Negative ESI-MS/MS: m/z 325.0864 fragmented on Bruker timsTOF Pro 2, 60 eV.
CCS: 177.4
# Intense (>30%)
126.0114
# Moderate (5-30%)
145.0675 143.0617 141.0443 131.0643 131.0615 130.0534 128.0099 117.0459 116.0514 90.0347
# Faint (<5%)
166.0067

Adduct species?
[M-H]-
exact_mass_neutral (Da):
326.0934
Q: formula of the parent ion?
C17H14ClN4O-
Which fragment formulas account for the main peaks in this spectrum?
143.0617 C9H7N2-; 141.0443 C9H5N2-; 131.0615 C8H7N2-; 130.0534 C8H6N2-; 126.0114 C6H5ClN-; 117.0459 C7H5N2-; 116.0514 C8H6N-; 90.0347 C6H4N-
Peak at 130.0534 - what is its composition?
C8H6N2-
Neutral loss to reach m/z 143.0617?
C8H7ClN2O
Top-ranked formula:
C17H15ClN4O
What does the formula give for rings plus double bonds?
12
Which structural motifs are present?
amide; aniline nitrogen; benzene ring; pyrazole; aryl chloride
Putative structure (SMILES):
O=C(CNc1ccccc1-n1cccn1)Nc1cccc(Cl)c1
Name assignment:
N-(3-chlorophenyl)-2-{[2-(1H-pyrazol-1-yl)phenyl]amino}acetamide
